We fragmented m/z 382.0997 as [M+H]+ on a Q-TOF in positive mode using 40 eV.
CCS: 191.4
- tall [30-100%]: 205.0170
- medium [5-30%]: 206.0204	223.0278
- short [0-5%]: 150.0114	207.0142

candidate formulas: C17H20ClN3O3S (+2.7 ppm), C12H18ClF2N7OS (-6.8 ppm), C28H12FN (-7.8 ppm); 151 CHNOPSFCl formulas within 10 ppm
formula: C17H20ClN3O3S
fragments: 205.0170 C10H6ClN2O+
rdbe: 9
smiles: CS(=O)(=O)CC1CCN(C(=O)c2cn(-c3cccc(Cl)c3)cn2)CC1
